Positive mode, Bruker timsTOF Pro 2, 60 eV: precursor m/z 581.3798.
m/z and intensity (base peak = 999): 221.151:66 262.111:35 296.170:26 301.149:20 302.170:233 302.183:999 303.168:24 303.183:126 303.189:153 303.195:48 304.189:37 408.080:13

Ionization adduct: [2M+Na]+. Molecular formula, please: C15H25N3O2. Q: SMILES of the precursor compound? Cc1noc(C(C)NC(=O)CC2CCC(C)(C)CC2)n1. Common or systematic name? 2-(4,4-dimethylcyclohexyl)-N-[1-(3-methyl-1,2,4-oxadiazol-5-yl)ethyl]acetamide.
